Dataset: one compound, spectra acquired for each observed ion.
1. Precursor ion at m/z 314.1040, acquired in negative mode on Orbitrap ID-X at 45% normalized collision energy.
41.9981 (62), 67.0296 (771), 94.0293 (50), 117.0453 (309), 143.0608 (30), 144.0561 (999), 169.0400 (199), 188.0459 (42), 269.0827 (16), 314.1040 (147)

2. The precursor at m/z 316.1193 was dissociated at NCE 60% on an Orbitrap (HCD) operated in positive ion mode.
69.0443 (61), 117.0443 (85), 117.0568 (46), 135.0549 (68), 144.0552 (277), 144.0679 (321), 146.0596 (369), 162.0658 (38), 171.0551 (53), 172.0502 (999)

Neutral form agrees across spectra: 315.1113 from 314.1040 as [M-H]-, 315.1120 from 316.1193 as [M+H]+.
- Chemical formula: C18H13N5O
- Main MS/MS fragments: from the [M-H]- precursor, 169.0400 C10H5N2O-, 144.0561 C8H6N3-, 143.0608 C9H7N2-, 67.0296 C3H3N2-, 41.9981 CNO-
- Propose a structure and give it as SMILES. O=C(Nc1cccc2ncccc12)c1ccc(-n2cccn2)nc1
